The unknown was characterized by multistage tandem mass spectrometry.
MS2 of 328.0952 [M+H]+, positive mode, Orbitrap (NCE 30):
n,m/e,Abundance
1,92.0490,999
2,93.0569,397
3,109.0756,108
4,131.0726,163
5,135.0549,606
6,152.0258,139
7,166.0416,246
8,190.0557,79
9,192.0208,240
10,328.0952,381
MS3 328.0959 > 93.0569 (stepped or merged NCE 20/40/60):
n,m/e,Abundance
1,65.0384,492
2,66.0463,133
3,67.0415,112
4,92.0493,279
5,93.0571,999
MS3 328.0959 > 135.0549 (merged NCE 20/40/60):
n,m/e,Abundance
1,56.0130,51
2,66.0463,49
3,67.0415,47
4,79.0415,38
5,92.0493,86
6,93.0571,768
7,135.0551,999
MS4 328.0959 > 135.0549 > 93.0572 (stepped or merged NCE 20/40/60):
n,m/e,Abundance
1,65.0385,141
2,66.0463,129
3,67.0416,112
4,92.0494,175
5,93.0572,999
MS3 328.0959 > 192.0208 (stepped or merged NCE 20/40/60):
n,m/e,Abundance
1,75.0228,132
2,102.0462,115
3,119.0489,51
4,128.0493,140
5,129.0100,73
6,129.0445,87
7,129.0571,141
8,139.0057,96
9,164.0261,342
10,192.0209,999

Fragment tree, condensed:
C16H15ClN5O+ -(C10H8ClN4O)-> C6H7N+
C16H15ClN5O+ -(C9H8ClN3)-> C7H7N2O+ -(CNO)-> C6H7N+
Suggest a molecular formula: C16H14ClN5O. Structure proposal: Cc1c(C(=O)NCc2cccnc2)nnn1-c1cccc(Cl)c1.
